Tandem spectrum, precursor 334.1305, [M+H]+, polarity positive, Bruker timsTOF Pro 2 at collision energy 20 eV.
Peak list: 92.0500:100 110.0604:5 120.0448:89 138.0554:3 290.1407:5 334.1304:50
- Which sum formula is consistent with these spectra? C18H15N5O2
- Putative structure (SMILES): Cc1cccnc1-c1nc(-c2cccc(-n3c(C)c[nH]c3=O)c2)no1
